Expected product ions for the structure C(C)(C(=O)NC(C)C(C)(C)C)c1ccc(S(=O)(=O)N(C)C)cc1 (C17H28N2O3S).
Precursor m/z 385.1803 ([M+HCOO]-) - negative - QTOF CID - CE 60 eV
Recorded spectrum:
104.0633 ... 16 = C8H8- / 167.0167 ... 100 = C8H7O2S- / 168.0234 ... 70 = C8H8O2S- / 168.0294 ... 17 / 168.9896 ... 2
Collision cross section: 191.4
